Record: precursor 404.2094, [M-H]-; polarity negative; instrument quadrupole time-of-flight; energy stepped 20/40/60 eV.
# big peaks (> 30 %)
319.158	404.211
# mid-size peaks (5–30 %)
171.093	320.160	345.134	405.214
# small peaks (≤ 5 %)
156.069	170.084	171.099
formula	C23H27N5O2
smiles	CC(C)n1c(C2CCCN(C(=O)c3cccc(NC(N)=O)c3)C2)nc2ccccc21
